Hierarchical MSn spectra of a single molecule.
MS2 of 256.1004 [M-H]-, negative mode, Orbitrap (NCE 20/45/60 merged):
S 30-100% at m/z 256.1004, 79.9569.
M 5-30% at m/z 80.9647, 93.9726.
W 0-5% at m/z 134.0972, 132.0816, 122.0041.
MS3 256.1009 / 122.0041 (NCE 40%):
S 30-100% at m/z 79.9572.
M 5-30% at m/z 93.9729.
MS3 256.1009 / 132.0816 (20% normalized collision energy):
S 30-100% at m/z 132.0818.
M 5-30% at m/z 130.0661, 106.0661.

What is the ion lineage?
C12H18NO3S-, minus C9H12N gives C3H6O3S-
C12H18NO3S-, minus C3H8O3S gives C9H10N-
{"formula": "C12H19NO3S", "class": "Benzenoids > Benzene and substituted derivatives > Toluenes", "smiles": "c1(C)cccc(N(CC)CCCS(=O)(=O)O)c1"}
